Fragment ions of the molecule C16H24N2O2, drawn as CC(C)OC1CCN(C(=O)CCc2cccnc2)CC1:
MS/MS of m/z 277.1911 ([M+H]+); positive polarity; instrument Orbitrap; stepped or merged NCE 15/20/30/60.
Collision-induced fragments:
mz | RA
55.0540 | 0.05
56.0492 | 0.08
84.0805 | 0.20
92.0491 | 0.02
93.0569 | 0.03
106.0647 | 0.27
134.0597 | 0.37
217.1337 | 0.15
235.1443 | 0.04
277.1912 | 1.00
